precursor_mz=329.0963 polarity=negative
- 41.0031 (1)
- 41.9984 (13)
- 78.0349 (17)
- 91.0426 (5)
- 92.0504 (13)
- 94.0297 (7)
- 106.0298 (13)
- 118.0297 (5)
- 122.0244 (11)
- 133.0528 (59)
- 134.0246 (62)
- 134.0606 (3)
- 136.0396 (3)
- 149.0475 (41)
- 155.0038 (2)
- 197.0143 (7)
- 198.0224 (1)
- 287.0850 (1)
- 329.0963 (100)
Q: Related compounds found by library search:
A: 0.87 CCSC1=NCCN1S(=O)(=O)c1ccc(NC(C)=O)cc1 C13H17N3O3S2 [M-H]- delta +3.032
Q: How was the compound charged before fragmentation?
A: [M-H]-
Q: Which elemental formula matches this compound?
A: C17H18N2O3S
Q: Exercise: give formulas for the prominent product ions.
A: 197.0143 C8H7NO3S-; 133.0528 C8H7NO-; 118.0297 C7H4NO-; 92.0504 C6H6N-; 91.0426 C6H5N-; 41.9984 CNO-
Q: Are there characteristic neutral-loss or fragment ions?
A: 41.9984 = cyanate
Q: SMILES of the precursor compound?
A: CC(=O)Nc1ccc(S(=O)(=O)N2CCc3ccccc3C2)cc1
Q: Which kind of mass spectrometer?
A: Orbitrap ID-X, MSn scans merged into one pseudo-MS2
Q: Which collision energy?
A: NCE 20/40/45/60 merged
